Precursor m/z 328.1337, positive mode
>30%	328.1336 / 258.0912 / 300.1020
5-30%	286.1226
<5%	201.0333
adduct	[M+H]+
formula	C14H21N3O4S
fragments	300.1020 C12H18N3O4S+; 286.1226 C12H20N3O3S+; 258.0912 C10H16N3O3S+
neutral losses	C2H4 (ethylene) to 300.1020; C2H2O (ketene) to 286.1226
smiles	CCOc1ccncc1S(=O)(=O)N1CCCN(C(C)=O)CC1
instrument	Bruker timsTOF Pro 2
collision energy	20 eV
